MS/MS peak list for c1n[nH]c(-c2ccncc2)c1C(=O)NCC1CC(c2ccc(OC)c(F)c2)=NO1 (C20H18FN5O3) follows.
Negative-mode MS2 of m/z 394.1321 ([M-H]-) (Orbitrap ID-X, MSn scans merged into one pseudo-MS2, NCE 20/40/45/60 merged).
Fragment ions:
41.9983 4
65.0144 4
115.0426 4
116.0506 14
144.0566 100
199.0626 21
227.0939 8
394.1321 31
